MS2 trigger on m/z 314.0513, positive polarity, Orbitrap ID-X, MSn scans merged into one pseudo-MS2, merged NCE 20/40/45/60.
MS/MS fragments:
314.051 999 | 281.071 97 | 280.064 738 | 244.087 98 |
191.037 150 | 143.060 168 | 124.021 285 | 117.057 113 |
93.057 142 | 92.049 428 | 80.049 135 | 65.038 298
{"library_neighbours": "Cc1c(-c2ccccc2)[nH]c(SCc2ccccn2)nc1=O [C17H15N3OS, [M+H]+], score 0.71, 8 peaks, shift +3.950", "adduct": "[M+H]+", "formula": "C16H12ClN3S", "fragments": "191.037 C10H8ClN2+, 124.021 C6H6NS+, 93.057 C6H7N+, 92.049 C6H6N+, 80.049 C5H6N+", "smiles": "Clc1ccc(-c2ccc(SCc3cccnc3)nn2)cc1"}
